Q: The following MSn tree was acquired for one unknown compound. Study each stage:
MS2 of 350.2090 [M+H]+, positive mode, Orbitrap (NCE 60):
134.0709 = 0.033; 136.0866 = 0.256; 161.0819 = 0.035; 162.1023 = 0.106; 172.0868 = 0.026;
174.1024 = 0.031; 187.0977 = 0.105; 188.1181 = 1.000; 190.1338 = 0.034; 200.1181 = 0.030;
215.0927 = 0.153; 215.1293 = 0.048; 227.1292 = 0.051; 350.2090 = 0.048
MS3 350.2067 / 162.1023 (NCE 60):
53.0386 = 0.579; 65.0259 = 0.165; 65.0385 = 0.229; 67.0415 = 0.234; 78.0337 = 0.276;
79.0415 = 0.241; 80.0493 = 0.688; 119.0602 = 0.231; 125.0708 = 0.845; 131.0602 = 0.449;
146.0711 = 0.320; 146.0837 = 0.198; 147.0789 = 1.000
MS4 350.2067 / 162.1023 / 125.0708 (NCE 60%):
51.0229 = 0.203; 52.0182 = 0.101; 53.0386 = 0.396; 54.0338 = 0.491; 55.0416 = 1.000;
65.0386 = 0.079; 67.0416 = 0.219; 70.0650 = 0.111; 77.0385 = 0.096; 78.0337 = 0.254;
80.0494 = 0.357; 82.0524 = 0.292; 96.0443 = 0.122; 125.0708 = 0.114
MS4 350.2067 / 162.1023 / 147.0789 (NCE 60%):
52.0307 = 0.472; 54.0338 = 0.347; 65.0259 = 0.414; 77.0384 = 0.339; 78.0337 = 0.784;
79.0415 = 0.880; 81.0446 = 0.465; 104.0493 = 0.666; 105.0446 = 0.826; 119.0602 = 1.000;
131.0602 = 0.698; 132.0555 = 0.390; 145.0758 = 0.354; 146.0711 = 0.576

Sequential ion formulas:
C19H24N7+, minus C10H12N4 gives C9H12N3+, minus CH3 gives C8H9N3+
1. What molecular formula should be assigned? C19H23N7
2. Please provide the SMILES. CCc1cnc(N2CCC(c3nnc4ccc(C5CC5)nn34)CC2)nc1
